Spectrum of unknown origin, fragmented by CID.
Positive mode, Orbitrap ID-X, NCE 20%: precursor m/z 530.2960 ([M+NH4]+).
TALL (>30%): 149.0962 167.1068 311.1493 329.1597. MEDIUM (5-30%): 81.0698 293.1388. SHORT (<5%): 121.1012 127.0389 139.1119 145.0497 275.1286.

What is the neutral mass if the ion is [M+NH4]+? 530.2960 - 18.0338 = 512.2622 Da.
Within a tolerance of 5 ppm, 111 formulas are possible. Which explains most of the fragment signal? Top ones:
C22H36F4N4O5 0.0 ppm, 100%
C26H40O10 +0.1 ppm, 100%
C20H33FN10O5 +0.5 ppm, 100%
C21H37N8O5P -0.5 ppm, 100%
C22H37ClN8O4 -0.9 ppm, 97%
Result: C26H40O10 (+0.1 ppm, RDBE 7). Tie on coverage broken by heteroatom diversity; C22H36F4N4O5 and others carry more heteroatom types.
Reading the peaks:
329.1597 C16H25O7+, loss of C10H19NO3
311.1493 C16H23O6+, loss of C10H21NO4
293.1388 C16H21O5+, loss of C10H23NO5
167.1068 C10H15O2+, loss of C16H29NO8
149.0962 C10H13O+, loss of C16H31NO9
121.1012 C9H13+, loss of C17H31NO10
81.0698 C6H9+, loss of C20H35NO10
NP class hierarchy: Terpenoids > Sesquiterpenoids > Germacrane sesquiterpenoids
Which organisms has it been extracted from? Eucalyptus globulus, Eucalyptus polybractea, Eucalyptus froggattii, Eucalyptus cypellocarpa and others
Name: Cuniloside B; Formula: C26H40O10; SMILES: C1(C(=O)OC2OC(COC(=O)C3=CCC(C(C)(C)O)CC3)C(O)C(O)C2O)=CCC(C(C)(C)O)CC1
